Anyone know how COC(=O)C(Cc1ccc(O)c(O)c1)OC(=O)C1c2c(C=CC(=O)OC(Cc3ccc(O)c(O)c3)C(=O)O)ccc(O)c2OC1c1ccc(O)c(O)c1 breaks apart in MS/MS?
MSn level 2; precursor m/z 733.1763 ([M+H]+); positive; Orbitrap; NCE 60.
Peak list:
65.0383 26 C5H5+
107.0488 29 C7H7O+
111.0438 97 C6H7O2+
135.0437 67 C8H7O2+
139.0387 100 C7H7O3+
163.0389 17 C9H7O3+
221.0600 38 C15H9O2+
249.0545 48 C16H9O3+
267.0654 29 C16H11O4+
277.0497 39 C17H9O4+
281.0450 17 C16H9O5+
295.0604 48 C17H11O5+
